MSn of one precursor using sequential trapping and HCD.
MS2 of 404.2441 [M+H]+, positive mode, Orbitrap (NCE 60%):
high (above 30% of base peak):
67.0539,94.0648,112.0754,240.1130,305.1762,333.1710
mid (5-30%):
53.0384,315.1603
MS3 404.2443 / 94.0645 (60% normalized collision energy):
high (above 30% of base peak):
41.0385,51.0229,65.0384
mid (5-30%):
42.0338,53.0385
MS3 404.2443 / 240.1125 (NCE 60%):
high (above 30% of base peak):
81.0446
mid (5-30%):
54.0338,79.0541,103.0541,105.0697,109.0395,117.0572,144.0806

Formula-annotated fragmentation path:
C24H30N5O+, minus C18H22N4O gives C6H8N+
Q: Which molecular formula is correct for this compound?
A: C24H29N5O
Q: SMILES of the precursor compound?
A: Cc1ccc(-c2cc3c(N4CCCC(C(=O)NCC5CC5)C4)nccn3n2)c(C)c1
